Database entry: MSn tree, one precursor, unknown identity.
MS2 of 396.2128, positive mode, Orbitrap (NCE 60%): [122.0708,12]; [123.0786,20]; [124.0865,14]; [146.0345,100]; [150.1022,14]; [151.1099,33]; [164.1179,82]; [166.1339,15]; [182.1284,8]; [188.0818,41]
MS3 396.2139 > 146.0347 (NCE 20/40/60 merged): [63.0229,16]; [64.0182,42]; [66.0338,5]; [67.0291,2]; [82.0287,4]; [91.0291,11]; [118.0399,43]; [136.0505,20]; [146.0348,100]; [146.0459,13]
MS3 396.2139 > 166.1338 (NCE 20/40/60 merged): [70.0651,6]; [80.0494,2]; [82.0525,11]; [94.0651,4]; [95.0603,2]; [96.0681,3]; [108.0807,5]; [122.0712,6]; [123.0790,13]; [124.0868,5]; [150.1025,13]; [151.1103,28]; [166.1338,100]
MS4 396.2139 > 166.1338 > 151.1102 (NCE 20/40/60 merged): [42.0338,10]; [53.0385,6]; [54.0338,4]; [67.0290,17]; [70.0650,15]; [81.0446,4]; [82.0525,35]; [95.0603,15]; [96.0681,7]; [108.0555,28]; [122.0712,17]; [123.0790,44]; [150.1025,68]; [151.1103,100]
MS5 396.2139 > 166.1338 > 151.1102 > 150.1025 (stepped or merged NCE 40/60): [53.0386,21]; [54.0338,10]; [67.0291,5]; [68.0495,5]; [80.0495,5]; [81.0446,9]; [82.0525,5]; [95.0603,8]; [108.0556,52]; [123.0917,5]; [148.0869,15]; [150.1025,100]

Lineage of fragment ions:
C20H26N7O2+ -(C13H22N4O)-> C7H4N3O+
C20H26N7O2+ -(C11H10N4O2)-> C9H16N3+ -(CH3)-> C8H13N3+ -(H)-> C8H12N3+
1. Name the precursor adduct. [M+H]+
2. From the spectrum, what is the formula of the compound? C20H25N7O2
3. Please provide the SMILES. Cc1cc(N2CCCC(NC(=O)c3cnc4c(cnn4C(C)C)c3)C2=O)n(C)n1
